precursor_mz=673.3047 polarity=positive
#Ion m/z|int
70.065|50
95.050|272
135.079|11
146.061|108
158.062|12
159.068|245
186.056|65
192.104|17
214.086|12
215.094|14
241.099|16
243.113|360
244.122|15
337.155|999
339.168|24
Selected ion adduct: [2M+H]+. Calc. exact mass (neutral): 336.1474. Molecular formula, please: C20H20N2O3. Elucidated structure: Cc1ccc(CN(C(=O)Cn2ccc(=O)c3ccccc32)C2CC2)o1. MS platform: Bruker timsTOF Pro 2. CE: 60 eV. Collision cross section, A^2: 279.4.
